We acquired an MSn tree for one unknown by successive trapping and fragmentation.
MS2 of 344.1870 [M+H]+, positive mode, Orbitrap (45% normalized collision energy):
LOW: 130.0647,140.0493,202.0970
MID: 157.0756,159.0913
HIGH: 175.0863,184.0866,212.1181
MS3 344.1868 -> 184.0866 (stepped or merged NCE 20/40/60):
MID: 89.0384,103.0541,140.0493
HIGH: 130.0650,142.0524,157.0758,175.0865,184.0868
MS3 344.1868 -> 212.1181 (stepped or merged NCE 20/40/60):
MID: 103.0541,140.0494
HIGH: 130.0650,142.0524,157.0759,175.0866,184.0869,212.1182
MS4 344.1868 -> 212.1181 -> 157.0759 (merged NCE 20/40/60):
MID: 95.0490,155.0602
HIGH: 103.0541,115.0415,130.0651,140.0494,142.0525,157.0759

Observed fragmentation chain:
C21H22N5+ -(C10H12N2)-> C11H10N3+
C21H22N5+ -(C8H8N2)-> C13H14N3+ -(C3H5N)-> C10H9N2+
FORMULA	C21H21N5
SMILES	N1(c2nc3c(cc2C#N)CCCC3)CC(n2c(C)nc3ccccc32)C1
